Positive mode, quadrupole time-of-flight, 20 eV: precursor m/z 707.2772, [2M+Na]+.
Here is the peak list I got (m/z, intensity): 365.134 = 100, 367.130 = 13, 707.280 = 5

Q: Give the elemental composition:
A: C16H26N2O2S2
Q: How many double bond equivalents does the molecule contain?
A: 5
